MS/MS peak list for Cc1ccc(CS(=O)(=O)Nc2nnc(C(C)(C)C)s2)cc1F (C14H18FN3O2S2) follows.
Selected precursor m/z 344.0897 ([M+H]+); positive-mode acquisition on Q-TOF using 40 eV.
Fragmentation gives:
77.0393 (2), 102.0131 (3, C2H4N3S+), 103.0554 (6), 123.0614 (100, C8H8F+), 158.0758 (10), 265.1056 (2), 280.1271 (4)
Ion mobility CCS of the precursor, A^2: 170.5
